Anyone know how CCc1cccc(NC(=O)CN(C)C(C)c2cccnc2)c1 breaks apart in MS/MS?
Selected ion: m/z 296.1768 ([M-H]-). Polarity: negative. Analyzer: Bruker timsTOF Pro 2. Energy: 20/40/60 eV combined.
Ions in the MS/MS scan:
- 120.082   87 = C8H10N-
- 160.080   6 = C10H10NO-
- 191.119   6
- 296.179   100 = C18H22N3O-
Collision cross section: 180.6
